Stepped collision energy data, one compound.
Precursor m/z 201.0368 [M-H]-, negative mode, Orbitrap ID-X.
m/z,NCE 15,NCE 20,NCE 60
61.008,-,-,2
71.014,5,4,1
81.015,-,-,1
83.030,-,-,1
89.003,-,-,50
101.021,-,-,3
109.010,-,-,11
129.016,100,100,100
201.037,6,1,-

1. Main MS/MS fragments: 129.016 C6H3F2O-, 109.010 C6H2FO-, 89.003 C6HO-
2. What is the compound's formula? C9H8F2O3
3. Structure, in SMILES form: C(=O)(O)C(C)Oc1ccc(F)c(F)c1
4. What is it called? 2-(3,4-difluorophenoxy)propanoic acid
